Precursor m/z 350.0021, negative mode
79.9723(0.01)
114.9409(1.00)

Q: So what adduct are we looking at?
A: [M-H]-
Q: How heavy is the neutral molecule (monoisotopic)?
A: 351.0099
Q: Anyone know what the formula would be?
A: C13H15Cl2NO4S
Q: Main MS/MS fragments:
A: 114.9409 C4ClS-
Q: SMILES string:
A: C(CN(CC1CCCO1)C(=O)c1cc(Cl)sc1Cl)C(=O)O
Q: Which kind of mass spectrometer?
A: Bruker timsTOF Pro 2
Q: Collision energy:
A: 60 eV
Q: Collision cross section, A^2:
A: 196.8
